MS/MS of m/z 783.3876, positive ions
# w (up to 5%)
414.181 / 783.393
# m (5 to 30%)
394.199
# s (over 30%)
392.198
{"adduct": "[2M+H]+", "formula": "C23H25N3O3", "fragments": "392.198 C23H26N3O3+", "instrument": "Bruker timsTOF Pro 2", "collision_energy": "20 eV", "ccs": "271.4"}
